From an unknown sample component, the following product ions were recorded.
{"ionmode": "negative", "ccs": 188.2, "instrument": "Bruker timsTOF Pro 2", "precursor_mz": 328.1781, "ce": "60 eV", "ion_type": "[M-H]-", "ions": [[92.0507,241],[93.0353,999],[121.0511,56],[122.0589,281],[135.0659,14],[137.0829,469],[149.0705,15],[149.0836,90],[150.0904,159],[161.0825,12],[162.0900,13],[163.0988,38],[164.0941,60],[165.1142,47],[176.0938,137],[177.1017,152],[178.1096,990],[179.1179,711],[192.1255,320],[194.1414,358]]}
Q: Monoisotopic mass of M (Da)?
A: 329.1852
Q: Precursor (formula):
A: C17H22N5O2-
Q: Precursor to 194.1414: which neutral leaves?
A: C8H6O2
Q: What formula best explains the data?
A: C17H23N5O2
Q: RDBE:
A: 9
Q: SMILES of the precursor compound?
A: C1(c2nc(N(C)C)n[nH]2)CCN(C(=O)COc2ccccc2)CC1
